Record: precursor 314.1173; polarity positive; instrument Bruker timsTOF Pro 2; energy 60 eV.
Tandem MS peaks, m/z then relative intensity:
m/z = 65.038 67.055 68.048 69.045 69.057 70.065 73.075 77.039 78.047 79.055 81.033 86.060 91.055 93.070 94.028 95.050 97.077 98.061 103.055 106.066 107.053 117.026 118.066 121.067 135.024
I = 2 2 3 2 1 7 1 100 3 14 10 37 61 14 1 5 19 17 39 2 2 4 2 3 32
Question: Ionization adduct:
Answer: [M+H]+
Question: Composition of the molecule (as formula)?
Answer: C13H19N3O4S
Question: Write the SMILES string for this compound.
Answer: O=C1CCN(S(=O)(=O)N2CCCC2c2ccco2)CCN1
